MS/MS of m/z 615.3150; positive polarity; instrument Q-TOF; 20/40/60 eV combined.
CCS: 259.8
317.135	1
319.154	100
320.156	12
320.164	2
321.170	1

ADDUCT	[2M+Na]+
FORMULA	C17H20N4O
FRAGMENTS	319.154 C17H20N4NaO+
RDBE	10
